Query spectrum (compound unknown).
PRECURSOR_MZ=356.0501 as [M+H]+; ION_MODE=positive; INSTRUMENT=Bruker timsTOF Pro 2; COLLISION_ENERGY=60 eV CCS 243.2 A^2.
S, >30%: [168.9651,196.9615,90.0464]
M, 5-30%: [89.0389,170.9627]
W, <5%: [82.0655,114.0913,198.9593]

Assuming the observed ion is [M+H]+, M is 356.0501 - 1.0073 = 355.0428 Da.
Allowing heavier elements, C15H18BrNO4 fits at +2.5 ppm (RDBE 7).
Peak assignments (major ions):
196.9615 C8H6BrO+, loss of C7H13NO3
168.9651 C7H6Br+, loss of C8H13NO4
114.0913 C6H12NO+, loss of C9H7BrO3
90.0464 C7H6+, loss of C8H13BrNO4
89.0389 C7H5+, loss of C8H14BrNO4
82.0655 C5H8N+, loss of C10H11BrO4
Candidate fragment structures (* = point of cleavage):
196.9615 *C(=O)c1ccc(C)c(Br)c1
168.9651 *c1ccc(C)c(Br)c1
114.0913 *N1CCCC1(*)COC
90.0464 *c1ccc(C)c(*)c1
The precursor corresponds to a C15H18BrNO4 species with structure COCC1(C(=O)O)CCCN1C(=O)c1ccc(C)c(Br)c1.
